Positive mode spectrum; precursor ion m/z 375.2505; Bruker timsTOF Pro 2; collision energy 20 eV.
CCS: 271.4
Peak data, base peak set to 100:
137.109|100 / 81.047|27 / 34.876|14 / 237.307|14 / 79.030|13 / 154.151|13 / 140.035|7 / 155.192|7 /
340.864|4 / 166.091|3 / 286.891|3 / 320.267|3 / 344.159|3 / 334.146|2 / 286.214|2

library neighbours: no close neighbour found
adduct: [M+H]+
formula: C19H30N6O2
name: 4-[(1-tert-butyl-1H-pyrazol-4-yl)methyl]-N-[(3,5-dimethyl-1,2-oxazol-4-yl)methyl]piperazine-1-carboxamide
smiles: c1(CNC(=O)N2CCN(Cc3cnn(C(C)(C)C)c3)CC2)c(C)noc1C
